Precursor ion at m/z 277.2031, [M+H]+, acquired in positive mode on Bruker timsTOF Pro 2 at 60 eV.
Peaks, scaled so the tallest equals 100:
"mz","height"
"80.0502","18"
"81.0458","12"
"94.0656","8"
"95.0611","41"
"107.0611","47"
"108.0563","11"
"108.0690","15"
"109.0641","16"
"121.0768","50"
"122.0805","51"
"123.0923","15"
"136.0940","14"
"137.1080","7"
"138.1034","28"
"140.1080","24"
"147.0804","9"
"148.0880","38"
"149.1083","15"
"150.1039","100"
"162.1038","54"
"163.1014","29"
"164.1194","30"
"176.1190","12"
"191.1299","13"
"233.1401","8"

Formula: C15H24N4O
Rdbe: 6
Smiles: CCC1C(=O)N(CC)CCN1c1ccnc(C(C)C)n1
Name: 1,3-diethyl-4-[2-(propan-2-yl)pyrimidin-4-yl]piperazin-2-one
